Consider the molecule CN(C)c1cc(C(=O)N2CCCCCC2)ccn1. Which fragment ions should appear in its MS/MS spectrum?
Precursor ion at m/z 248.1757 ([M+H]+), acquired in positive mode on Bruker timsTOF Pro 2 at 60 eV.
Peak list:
(78.0339,190) (79.0417,381) (80.0496,999) (93.0454,91) (93.0575,76) (94.0656,174) (107.0611,666) (108.0684,352) (121.0765,285) (122.0845,366) (123.0910,258) (135.0558,73)
